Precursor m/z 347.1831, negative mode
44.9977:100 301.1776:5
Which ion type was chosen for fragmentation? [M+HCOO]-. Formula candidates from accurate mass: C15H30N2S2 (-0.5 ppm), C15H22N6O (-2.0 ppm), C17H25F3O (-2.8 ppm), C7H24ClFN10 (-3.0 ppm), C17H31ClS (+4.6 ppm); 8 CHNOPSFCl formulas within 5 ppm. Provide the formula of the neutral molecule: C15H22N6O. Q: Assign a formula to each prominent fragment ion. 301.1776 C15H21N6O-. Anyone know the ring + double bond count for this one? 8. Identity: N-tert-butyl-1-{1-methyl-1H-pyrazolo[3,4-d]pyrimidin-4-yl}pyrrolidine-3-carboxamide. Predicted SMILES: N(C(=O)C1CCN(c2ncnc3c2cnn3C)C1)C(C)(C)C. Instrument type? Orbitrap ID-X. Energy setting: 15% (normalized).
